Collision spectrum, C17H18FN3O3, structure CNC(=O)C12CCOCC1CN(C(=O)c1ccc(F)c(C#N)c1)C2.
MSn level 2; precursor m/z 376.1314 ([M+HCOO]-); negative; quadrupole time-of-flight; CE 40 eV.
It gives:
```text
97.0661,14%
100.0198,12%
120.0255,100%
126.0928,32%
154.0878,18%
163.0316,86%
164.0150,23%
216.0836,9%
243.0942,91%
255.0943,56%
273.1048,33%
330.1254,25%
```
Ion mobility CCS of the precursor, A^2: 184.6
